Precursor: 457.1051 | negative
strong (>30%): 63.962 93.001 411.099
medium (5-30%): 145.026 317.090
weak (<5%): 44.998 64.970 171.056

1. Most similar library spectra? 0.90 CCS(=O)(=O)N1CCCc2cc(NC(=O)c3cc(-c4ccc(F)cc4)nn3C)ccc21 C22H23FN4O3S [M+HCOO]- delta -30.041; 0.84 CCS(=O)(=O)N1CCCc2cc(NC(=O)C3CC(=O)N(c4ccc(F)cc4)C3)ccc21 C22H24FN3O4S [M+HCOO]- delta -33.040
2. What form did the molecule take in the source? [M+HCOO]-
3. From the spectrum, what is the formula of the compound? C19H19F3N2O3S
4. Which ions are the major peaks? 411.099 C19H18F3N2O3S-; 93.001 C2H5O2S-; 63.962 O2S-
5. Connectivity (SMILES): CCS(=O)(=O)N1CCCc2cc(NC(=O)c3ccccc3C(F)(F)F)ccc21
6. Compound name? N-[1-(ethanesulfonyl)-1,2,3,4-tetrahydroquinolin-6-yl]-2-(trifluoromethyl)benzamide
7. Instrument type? Orbitrap ID-X
8. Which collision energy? merged NCE 15/20/60
